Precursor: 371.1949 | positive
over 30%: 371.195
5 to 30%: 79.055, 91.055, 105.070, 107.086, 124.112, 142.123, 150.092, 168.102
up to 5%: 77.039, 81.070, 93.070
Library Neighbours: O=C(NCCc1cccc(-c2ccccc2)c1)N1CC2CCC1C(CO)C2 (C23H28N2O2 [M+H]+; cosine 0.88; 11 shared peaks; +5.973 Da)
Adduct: [M+H]+
Neutral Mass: 370.1868
Formula: C19H25F3N2O2
Fragments: 142.123 C8H16NO+; 107.086 C8H11+; 79.055 C6H7+
Groups: alcohol, urea, benzene ring, piperidine, trifluoromethyl
Smiles: O=C(NCC(Cc1ccccc1)C(F)(F)F)N1CC2CCC1C(CO)C2
Instrument: Bruker timsTOF Pro 2
Collision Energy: 20/40/60 eV combined
Ccs: 182.1
